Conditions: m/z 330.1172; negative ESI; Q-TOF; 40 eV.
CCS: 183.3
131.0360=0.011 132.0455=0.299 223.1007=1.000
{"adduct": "[M-H]-", "candidate_formulas": "C18H21NO3S (+0.8 ppm), C8H17ClF3N9 (-0.8 ppm), C14H23ClN3O2P (+8.6 ppm); 53 CHNOPSFCl formulas within 10 ppm", "formula": "C18H21NO3S", "fragments": "223.1007 C15H13NO-, 132.0455 C8H6NO-", "smiles": "COCCS(=O)Cc1cccc(NC(=O)c2cccc(C)c2)c1", "name": "N-{3-[(2-methoxyethanesulfinyl)methyl]phenyl}-3-methylbenzamide"}
